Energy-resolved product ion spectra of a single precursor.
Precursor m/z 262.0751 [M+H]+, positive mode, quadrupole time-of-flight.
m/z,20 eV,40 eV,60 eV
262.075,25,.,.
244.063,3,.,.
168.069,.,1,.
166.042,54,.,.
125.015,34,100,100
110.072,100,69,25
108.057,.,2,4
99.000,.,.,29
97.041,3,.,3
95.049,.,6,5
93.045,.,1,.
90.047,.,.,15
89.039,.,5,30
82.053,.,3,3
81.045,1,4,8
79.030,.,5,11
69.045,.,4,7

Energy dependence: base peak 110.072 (C5H8N3+) at low CE -> 125.015 (C7H6Cl+) at high CE.
1. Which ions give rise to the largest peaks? 166.042 C9H9ClN+; 125.015 C7H6Cl+; 110.072 C5H8N3+; 90.047 C7H6+; 89.039 C7H5+
2. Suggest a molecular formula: C13H12ClN3O
3. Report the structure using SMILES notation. CN(C(=O)Cc1cccc(Cl)c1)c1cnccn1
4. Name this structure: 2-(3-chlorophenyl)-N-methyl-N-(pyrazin-2-yl)acetamide
